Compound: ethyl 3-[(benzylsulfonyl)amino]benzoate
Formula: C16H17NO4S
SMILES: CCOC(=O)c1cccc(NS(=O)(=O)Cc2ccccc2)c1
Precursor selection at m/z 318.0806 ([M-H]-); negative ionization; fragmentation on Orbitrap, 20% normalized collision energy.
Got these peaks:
mz,intensity,formula
79.9574,7,O3S-
163.0641,18,C9H9NO2-
227.0261,20,C9H9NO4S-
318.0808,100,C16H16NO4S-
